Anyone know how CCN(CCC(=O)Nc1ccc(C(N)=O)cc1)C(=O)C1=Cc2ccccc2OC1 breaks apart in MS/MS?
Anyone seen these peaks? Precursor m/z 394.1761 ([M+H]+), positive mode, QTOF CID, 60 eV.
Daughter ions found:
+++ [>30%]: 159.045 [C10H7O2+]; 131.050 [C9H7O+]; 115.055 [C9H7+]
++ [5-30%]: 103.055 [C8H7+]; 77.039 [C6H5+]
+ [<5%]: 89.039 [C7H5+]
CCS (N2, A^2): 206.7
